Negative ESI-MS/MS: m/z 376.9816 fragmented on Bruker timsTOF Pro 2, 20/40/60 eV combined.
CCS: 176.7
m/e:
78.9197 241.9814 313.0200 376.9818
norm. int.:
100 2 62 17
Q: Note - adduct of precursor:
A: [M-H]-
Q: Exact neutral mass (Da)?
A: 377.9885
Q: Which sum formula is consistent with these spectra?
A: C12H15BrN2O5S
Q: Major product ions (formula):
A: 78.9197 Br-
Q: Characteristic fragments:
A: 78.9197 = bromide
Q: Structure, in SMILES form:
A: CCOC(=O)c1ccc(S(=O)(=O)NC(C)C(N)=O)c(Br)c1
